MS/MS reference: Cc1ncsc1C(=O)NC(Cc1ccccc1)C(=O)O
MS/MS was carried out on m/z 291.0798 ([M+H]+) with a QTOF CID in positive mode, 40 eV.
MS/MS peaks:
>30%: [100.0220,120.0813,126.0014,245.0752]
5-30%: [70.9957,73.0116,98.0064,99.0143]
